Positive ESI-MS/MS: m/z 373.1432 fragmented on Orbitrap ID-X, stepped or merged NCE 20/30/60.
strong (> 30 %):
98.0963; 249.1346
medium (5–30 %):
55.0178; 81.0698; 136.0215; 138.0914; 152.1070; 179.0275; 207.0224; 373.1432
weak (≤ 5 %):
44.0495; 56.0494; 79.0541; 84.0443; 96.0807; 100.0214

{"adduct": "[M+H]+", "formula": "C17H20N6O2S", "groups": "amide; piperidine; thiophene", "smiles": "O=C(CCc1nc(-c2cccs2)no1)N1CCC(Cn2ccnn2)CC1"}
